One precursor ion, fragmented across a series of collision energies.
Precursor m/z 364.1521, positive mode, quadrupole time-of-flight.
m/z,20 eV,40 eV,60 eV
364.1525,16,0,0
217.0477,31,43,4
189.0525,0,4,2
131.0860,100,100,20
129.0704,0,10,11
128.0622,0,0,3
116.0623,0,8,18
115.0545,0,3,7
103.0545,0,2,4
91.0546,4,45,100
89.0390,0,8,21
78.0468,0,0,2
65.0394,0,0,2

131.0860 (C10H11+) is most intense at low collision energy but is overtaken by 91.0546 (C7H7+) at high collision energy.
Adduct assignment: [M+H]+
What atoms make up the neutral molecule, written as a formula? C20H20F3NO2
Structure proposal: FC(F)(F)COCc1ccc(C(=O)NC(c2ccccc2)C2CC2)cc1
